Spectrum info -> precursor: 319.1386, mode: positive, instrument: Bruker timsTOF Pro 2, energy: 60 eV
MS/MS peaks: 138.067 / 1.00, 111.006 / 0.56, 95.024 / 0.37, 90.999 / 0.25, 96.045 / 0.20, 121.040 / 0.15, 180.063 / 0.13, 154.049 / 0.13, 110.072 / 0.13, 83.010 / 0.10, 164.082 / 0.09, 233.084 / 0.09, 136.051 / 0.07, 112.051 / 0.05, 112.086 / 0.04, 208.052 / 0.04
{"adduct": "[M+H]+", "precursor_ion": "C13H18F3N4O2+", "fragments": "180.063 C7H9F3NO+, 154.049 C5H7F3NO+, 121.040 C6H5N2O+, 111.006 C3H2F3O+, 110.072 C5H8N3+, 95.024 C4H3N2O+, 90.999 C3HF2O+, 83.010 C2H2F3+", "formula": "C13H17F3N4O2", "smiles": "CCOc1ccnc(N2CCN(C(=O)CC(F)(F)F)CC2)n1"}
